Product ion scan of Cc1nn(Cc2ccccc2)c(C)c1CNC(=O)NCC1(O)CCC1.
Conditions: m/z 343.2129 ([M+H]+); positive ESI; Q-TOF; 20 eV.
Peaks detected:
strong (>30%): 187.1238 199.1237
medium (5-30%): 343.2137 242.1291
weak (<5%): 91.0546
Collision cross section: 189.1
